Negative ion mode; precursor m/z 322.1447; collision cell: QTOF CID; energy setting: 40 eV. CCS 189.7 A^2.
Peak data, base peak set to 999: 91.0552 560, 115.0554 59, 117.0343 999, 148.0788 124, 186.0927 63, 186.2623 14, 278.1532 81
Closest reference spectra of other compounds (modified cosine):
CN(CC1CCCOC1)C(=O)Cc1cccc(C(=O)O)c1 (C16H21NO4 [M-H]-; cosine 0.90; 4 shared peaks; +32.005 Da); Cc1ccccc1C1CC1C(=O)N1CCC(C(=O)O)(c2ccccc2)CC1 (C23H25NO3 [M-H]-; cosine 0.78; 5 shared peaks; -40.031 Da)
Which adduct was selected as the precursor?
[M-H]-
Elemental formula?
C20H21NO3
Top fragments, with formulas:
278.1532 C19H20NO-; 186.0927 C12H12NO-; 148.0788 C9H10NO-; 117.0343 C8H5O-; 91.0552 C7H7-
Q: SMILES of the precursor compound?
O=C(O)c1cccc(CC(=O)N2CCC(Cc3ccccc3)C2)c1
Any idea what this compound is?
3-[2-(3-benzylpyrrolidin-1-yl)-2-oxoethyl]benzoic acid
